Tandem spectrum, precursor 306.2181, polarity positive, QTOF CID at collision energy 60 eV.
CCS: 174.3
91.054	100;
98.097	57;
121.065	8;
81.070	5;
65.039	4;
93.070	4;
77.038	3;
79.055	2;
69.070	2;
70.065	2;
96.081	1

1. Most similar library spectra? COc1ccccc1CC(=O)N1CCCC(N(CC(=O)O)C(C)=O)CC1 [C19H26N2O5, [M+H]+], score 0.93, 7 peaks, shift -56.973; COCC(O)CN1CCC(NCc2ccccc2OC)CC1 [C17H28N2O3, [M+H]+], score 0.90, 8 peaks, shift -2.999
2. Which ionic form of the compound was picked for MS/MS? [M+H]+
3. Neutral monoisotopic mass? 305.2103
4. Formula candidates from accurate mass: C17H27N3O2 (+1.6 ppm), C14H28FN3O3 (-2.1 ppm), C15H32NO3P (-3.8 ppm), C16H32ClNO2 (-4.4 ppm), C15H26F3N3 (+9.6 ppm); 9 CHNOPSFCl formulas within 10 ppm
5. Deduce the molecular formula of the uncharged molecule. C17H27N3O2
6. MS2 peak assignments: 121.065 C8H9O+; 98.097 C6H12N+; 93.070 C7H9+; 91.054 C7H7+; 81.070 C6H9+; 65.039 C5H5+
7. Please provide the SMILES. COc1ccccc1CNC(=O)N1CCCCC1CN(C)C
